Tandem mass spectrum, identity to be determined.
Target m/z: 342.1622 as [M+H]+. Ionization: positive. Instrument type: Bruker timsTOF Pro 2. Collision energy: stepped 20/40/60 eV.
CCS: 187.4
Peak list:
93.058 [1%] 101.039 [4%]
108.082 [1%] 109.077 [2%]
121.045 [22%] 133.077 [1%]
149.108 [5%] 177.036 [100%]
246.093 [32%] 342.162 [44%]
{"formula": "C19H20FN3O2", "groups": "amide, benzene ring, pyrrolidine, furan, pyrazole, aryl fluoride", "smiles": "Cc1n[nH]c(C)c1C1CCCN1C(=O)c1cc2c(C)ccc(F)c2o1"}
